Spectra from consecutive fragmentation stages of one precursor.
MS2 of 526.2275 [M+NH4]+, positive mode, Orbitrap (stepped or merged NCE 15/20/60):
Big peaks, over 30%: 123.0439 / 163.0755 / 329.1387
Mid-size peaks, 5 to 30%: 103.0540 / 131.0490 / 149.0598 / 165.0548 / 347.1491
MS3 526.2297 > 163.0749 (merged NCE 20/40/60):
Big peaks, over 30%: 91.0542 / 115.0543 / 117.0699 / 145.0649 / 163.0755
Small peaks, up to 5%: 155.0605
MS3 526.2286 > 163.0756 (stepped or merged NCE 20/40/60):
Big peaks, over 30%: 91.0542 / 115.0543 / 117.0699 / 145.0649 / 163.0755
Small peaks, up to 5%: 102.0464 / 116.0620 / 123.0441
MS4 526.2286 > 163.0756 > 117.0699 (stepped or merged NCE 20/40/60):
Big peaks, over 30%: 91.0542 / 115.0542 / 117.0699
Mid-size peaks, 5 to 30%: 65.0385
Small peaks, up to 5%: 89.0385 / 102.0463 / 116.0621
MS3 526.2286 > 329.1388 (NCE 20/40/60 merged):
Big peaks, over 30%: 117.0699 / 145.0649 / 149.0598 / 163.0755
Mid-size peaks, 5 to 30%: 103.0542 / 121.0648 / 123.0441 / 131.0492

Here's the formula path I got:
C25H36NO11+ -(C15H25NO9)-> C10H11O2+ -(CH2O2)-> C9H9+
C25H36NO11+ -(C6H15NO6)-> C19H21O5+
What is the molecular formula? C25H32O11
SMILES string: O=C(CCc1ccc(O)c(O)c1)CC(CCc1ccc(O)c(O)c1)OC1OC(CO)C(O)C(O)C1O
What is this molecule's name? Hirsutanonol5-O-glucoside
Family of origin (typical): Betulaceae
